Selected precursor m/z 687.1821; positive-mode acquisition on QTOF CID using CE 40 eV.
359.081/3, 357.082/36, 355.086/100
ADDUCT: [2M+Na]+
FORMULA: C14H21ClN2O3S
PRECURSOR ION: C28H42Cl2N4NaO6S2+
